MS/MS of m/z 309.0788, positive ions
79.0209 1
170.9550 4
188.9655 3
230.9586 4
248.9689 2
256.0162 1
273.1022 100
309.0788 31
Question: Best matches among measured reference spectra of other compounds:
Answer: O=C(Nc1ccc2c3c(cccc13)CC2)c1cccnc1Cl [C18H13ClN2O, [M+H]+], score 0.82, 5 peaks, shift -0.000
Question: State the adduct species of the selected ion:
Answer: [M+H]+
Question: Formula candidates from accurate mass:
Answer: C18H13ClN2O (-0.4 ppm), C8H16N6O3S2 (-3.3 ppm), C10H19F3O3S2 (-4.0 ppm); 34 CHNOPSFCl formulas within 5 ppm
Question: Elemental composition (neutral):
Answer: C18H13ClN2O
Question: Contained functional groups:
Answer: amide; benzene ring; pyridine; aryl chloride
Question: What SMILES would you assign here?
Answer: O=C(Nc1cccnc1Cl)c1ccc(-c2ccccc2)cc1
Question: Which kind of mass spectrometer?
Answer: Orbitrap ID-X
Question: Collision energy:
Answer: NCE 20%
